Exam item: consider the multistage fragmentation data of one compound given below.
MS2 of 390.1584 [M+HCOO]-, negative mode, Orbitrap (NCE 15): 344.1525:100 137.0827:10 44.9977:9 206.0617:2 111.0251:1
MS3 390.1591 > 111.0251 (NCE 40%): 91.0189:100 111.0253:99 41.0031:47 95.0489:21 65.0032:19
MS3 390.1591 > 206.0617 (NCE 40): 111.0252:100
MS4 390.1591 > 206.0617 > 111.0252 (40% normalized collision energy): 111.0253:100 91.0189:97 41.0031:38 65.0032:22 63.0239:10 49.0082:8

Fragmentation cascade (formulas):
C18H21FN5O4- -(C12H17N5O3)-> C6H4FO-
1. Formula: C17H20FN5O2
2. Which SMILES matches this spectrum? Cc1nc2n(n1)CCN(C(=O)NC1CCCOc3cc(F)ccc31)C2
